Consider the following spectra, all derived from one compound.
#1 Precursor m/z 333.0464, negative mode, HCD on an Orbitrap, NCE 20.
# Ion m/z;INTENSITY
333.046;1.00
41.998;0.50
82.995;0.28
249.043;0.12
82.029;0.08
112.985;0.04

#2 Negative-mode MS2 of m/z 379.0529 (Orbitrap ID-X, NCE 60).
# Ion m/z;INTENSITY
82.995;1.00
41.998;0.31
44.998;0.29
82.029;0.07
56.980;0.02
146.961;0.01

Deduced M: 334.0537 from 333.0464 as [M-H]-, 334.0547 from 379.0529 as [M+HCOO]-.
1. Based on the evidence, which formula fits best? C16H15ClN2O2S
2. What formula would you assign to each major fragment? from the [M-H]- precursor, 249.043 C12H10ClN2O2-, 82.995 C4H3S-, 82.029 C4H4NO-, 41.998 CNO-
3. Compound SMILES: O=C(NCC1CC(=O)N(c2ccc(Cl)cc2)C1)c1cccs1
